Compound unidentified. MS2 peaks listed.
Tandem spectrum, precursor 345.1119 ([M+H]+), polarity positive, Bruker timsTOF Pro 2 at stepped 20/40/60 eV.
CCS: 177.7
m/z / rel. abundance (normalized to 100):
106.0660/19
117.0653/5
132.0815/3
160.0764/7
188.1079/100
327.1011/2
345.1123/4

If [M+H]+ is correct, the neutral compound is 345.1119 - 1.0073 = 344.1046 Da.
Elemental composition C17H17ClN4O2 (+1.8 ppm, RDBE 11), picked from 93 formulas within 10 ppm.
How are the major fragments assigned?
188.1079 C12H14NO+, loss of C5H4ClN3O
160.0764 C10H10NO+, loss of C7H8ClN3O
132.0815 C9H10N+, loss of C8H8ClN3O2
106.0660 C7H8N+, loss of C10H10ClN3O2
Answer: C17H17ClN4O2, O=C(NCc1cccc(NC(=O)C2CCC2)c1)c1ncncc1Cl
